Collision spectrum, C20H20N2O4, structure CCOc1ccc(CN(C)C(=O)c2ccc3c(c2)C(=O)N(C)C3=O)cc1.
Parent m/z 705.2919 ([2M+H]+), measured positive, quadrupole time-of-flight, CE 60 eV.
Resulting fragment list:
strong (>30%): 107.049 135.081
medium (5-30%): 188.034
